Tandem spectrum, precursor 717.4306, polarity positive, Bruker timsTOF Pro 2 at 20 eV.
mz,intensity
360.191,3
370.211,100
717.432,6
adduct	[2M+Na]+
formula	C19H29N3O3
